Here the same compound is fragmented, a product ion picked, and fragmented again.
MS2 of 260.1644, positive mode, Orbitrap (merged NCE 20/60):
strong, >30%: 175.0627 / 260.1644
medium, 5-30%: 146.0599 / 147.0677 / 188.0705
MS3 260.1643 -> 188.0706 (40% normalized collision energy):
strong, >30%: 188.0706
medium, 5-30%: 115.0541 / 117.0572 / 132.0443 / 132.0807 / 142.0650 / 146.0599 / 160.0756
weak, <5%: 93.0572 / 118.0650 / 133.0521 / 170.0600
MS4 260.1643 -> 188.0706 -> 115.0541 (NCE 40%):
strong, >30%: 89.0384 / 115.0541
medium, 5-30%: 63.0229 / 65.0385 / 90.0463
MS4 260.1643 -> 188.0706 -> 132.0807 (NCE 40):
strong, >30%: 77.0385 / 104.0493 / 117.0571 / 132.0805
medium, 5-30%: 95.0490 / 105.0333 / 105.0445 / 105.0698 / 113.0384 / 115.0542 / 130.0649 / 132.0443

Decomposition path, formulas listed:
C16H22NO2+ -(C5H12)-> C11H10NO2+ -(C2O2)-> C9H10N+
ADDUCT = [M+H]+
FORMULA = C16H21NO2
SMILES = CCCCCCCc1[nH]c2ccccc2c(=O)c1O
NAME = 2-HEPTYL-3-HYDROXY-4-QUINOLONE
MAIN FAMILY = Pseudomonadaceae
